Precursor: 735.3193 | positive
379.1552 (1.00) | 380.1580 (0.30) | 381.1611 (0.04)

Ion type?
[2M+Na]+
State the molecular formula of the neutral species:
C19H21FN4O2
Parent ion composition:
C38H42F2N8NaO4+
Instrument:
Bruker timsTOF Pro 2
Which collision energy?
60 eV
Collision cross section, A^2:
260.3
